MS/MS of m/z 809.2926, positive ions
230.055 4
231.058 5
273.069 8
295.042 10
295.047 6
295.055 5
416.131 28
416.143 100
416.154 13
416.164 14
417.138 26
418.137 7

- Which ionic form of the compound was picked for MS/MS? [2M+Na]+
- Formula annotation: C22H23N3O2S
- Precursor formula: C44H46N6NaO4S2+
- Elucidated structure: Cc1c(-c2ccccc2)[nH]c(SC(C)C(=O)NC(C)c2ccccc2)nc1=O
- Name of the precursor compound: 2-[(5-methyl-4-oxo-6-phenyl-1,4-dihydropyrimidin-2-yl)sulfanyl]-N-(1-phenylethyl)propanamide
- Instrument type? Bruker timsTOF Pro 2
- CE: 60 eV
- CCS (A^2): 276.3
